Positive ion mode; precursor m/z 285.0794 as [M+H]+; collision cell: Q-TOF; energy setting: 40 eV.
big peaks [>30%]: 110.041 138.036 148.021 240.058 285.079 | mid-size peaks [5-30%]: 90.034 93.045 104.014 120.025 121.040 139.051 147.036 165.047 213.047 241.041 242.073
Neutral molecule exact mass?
284.0710
Which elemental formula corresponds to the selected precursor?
C14H10FN4O2+
Base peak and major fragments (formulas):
240.058 C13H7FN3O+; 148.021 C8H3FNO+; 147.036 C8H4FN2+
Which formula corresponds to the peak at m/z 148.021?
C8H3FNO+
Neutral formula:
C14H9FN4O2
Molecular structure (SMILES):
c1ccc(F)c2ncnc(Oc3cncc(C(N)=O)c3)c12
